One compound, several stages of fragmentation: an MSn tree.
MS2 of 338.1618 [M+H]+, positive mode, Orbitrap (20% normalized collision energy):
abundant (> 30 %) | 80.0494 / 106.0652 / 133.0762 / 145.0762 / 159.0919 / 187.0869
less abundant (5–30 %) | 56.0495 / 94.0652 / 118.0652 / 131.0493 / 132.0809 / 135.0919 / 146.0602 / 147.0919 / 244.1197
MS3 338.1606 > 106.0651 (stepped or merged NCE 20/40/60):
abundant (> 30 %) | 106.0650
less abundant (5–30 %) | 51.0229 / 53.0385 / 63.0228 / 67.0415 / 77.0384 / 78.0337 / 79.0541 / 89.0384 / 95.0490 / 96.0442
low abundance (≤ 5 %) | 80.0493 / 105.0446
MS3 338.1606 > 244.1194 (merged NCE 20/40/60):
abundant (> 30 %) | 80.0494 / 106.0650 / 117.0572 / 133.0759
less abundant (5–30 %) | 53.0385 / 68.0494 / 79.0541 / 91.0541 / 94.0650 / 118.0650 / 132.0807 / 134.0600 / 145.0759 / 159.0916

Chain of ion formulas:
C18H20N5O2+ -(C6H6O)-> C12H14N5O+
FORMULA	C18H19N5O2
SMILES	c1ccn(CC(=O)N2CC(n3cc(COc4ccccc4)nn3)C2)c1
